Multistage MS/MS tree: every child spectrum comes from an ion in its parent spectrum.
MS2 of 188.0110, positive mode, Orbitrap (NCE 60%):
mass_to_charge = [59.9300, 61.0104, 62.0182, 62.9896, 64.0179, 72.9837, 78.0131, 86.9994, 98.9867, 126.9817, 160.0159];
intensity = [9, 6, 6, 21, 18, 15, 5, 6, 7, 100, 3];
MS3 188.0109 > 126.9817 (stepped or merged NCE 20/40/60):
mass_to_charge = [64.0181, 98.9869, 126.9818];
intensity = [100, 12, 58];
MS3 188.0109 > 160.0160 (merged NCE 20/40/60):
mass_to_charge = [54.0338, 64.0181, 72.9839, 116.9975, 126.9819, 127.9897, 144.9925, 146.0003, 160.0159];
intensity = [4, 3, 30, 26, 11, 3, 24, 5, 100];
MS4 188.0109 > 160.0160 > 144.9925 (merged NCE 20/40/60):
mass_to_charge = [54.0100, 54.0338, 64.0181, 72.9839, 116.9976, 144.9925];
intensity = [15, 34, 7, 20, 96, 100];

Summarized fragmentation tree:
C7H7ClNO3+ -(C2H5O2)-> C5H2ClNO+
C7H7ClNO3+ -(CO)-> C6H7ClNO2+ -(CH3)-> C5H4ClNO2+
- PRECURSOR_TYPE: [M+H]+
- Predicted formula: C7H6ClNO3
- Report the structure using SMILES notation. COc1ccc(Cl)c(C(=O)O)n1
